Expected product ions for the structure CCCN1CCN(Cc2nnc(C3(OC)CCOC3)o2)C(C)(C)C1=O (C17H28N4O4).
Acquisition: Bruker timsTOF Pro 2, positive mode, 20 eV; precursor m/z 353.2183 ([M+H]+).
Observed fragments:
{"msms": [[155.1554, 17, "C9H19N2+"], [183.1500, 100, "C10H19N2O+"], [325.2240, 6, "C16H29N4O3+"], [353.2186, 9, "C17H29N4O4+"]]}
